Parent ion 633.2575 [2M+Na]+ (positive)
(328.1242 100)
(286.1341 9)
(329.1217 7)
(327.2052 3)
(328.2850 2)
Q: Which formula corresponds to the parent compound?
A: C16H17F2N3O
Q: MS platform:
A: Bruker timsTOF Pro 2
Q: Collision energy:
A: stepped 20/40/60 eV
Q: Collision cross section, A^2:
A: 249.8
